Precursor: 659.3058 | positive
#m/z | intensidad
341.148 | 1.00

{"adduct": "[2M+Na]+", "formula": "C17H22N2O4", "instrument": "Bruker timsTOF Pro 2", "collision_energy": "20 eV", "ccs": "264.8"}
